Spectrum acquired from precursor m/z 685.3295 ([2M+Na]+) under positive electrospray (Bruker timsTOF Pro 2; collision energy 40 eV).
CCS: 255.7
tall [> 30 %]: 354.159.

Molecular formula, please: C18H22FN3O2. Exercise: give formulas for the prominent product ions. 354.159 C18H22FN3NaO2+.
